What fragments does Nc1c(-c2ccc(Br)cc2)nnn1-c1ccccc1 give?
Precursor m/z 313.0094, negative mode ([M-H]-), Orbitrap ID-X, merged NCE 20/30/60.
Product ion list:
78.9186 54% Br-, 117.0454 100%, 194.9555 20%, 313.0091 57% C14H10BrN4-
